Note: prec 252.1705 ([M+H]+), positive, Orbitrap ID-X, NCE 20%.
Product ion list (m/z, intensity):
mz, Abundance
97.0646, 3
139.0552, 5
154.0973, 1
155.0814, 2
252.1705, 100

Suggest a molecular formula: C13H21N3O2
Which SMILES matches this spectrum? COC(=O)C1CCn2c(nnc2CC(C)(C)C)C1
